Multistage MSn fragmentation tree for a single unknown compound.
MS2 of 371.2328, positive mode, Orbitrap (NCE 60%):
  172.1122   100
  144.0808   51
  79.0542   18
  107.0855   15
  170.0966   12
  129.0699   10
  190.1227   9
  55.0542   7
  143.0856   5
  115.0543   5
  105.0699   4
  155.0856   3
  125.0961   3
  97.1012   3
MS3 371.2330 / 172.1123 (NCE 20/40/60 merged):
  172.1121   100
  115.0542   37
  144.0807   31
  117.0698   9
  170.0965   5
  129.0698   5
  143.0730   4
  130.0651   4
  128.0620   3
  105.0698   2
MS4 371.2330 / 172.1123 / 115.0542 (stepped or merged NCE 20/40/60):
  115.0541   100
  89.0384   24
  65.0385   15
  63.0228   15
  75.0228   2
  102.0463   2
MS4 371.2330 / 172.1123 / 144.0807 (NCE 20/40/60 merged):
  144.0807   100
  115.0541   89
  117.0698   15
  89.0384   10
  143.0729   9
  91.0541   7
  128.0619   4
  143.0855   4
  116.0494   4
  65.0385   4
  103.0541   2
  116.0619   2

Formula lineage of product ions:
C22H31N2O3+, minus C10H17NO3 gives C12H14N+, minus C3H7N gives C9H7+
C22H31N2O3+, minus C10H17NO3 gives C12H14N+, minus C2H4 gives C10H10N+
1. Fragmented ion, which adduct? [M+H]+
2. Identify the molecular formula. C22H30N2O3
3. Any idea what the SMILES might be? O=C(CCC1CCCC1)NCC(=O)N1CCCC2(C1)OCc1ccccc12
